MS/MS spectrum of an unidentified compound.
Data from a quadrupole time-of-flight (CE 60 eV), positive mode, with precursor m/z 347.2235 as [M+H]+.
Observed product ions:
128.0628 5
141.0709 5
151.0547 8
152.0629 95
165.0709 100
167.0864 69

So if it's [M+H]+, the molecule itself is 347.2235 - 1.0073 = 346.2162 Da.
Entry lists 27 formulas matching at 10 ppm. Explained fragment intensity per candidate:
C22H26N4 +1.4 ppm, 100%
C19H27FN4O -1.9 ppm, 62%
C12H24F2N10 +2.5 ppm, 98%
C19H30N4S -8.4 ppm, 62%
C22H31FS +9.2 ppm, 62%
Rather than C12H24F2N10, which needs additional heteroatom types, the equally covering C22H26N4 is selected (+1.4 ppm, RDBE 12).
Working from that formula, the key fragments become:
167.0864 C13H11+, loss of C9H16N4
165.0709 C13H9+, loss of C9H18N4
The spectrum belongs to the C22H26N4 compound c1ccc(C(NCCc2nnc3n2CCCCC3)c2ccccc2)cc1.
